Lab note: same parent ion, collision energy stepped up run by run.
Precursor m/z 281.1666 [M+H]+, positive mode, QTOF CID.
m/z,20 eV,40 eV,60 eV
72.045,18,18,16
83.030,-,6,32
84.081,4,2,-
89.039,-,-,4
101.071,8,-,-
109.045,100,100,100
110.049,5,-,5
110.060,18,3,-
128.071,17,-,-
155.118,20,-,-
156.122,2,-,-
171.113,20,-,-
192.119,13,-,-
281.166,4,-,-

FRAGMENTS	192.119 C12H15FN+; 171.113 C8H15N2O2+; 155.118 C8H15N2O+; 128.071 C6H10NO2+; 110.060 C6H8NO+; 109.045 C7H6F+; 72.045 C3H6NO+
FORMULA	C15H21FN2O2
SMILES	CN(C)C(=O)N1CCC(OCc2ccc(F)cc2)CC1
